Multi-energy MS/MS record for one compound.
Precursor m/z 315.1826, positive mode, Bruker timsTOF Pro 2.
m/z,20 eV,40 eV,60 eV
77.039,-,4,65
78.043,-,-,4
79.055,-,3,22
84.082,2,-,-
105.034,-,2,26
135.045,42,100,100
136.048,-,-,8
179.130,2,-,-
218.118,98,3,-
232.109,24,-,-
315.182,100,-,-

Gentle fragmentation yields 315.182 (C17H23N4O2+) as the main ion, while stronger fragmentation makes 135.045 (C8H7O2+) the main ion.
adduct: [M+H]+
fragments: 218.118 C13H16NO2+; 135.045 C8H7O2+; 105.034 C7H5O+; 79.055 C6H7+; 77.039 C6H5+
formula: C17H22N4O2
smiles: Cc1nc(C)n(CC2CCCN2Cc2cccc3c2OCO3)n1
